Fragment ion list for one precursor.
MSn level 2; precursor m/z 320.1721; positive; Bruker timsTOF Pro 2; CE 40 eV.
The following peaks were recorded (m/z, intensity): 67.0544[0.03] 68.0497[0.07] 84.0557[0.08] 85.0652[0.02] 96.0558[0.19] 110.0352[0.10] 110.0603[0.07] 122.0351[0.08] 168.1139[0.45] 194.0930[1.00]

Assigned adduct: [M+H]+. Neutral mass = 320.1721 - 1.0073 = 319.1648 Da.
Mass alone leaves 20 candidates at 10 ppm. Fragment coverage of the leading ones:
C15H21N5O3 +1.2 ppm, 100%
C9H22N9O2P +4.4 ppm, 100%
C13H20F3N5O +8.9 ppm, 100%
Tie-break: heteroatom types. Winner C15H21N5O3 (+1.2 ppm, RDBE 8); runner-up C9H22N9O2P needs more element kinds.
What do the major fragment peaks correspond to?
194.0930 C9H12N3O2+, loss of C6H10N2O
168.1139 C8H14N3O+, loss of C7H8N2O2
122.0351 C5H4N3O+, loss of C10H18N2O2
110.0603 C6H8NO+, loss of C9H14N4O2
110.0352 C4H4N3O+, loss of C11H18N2O2
96.0558 C4H6N3+, loss of C11H16N2O3
84.0557 C3H6N3+, loss of C12H16N2O3
68.0497 C4H6N+, loss of C11H16N4O3
67.0544 C5H7+, loss of C10H15N5O3
Substructure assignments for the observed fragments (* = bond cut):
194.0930 *C(=O)Nc1ccnn1CC1CCOC1
168.1139 *Nc1ccnn1CC1CCOC1
122.0351 *Cn1nccc1NC(*)=O
110.0603 *Cc1c(C)noc1C
Assigned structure Cc1noc(C)c1CNC(=O)Nc1ccnn1CC1CCOC1; molecular formula C15H21N5O3.
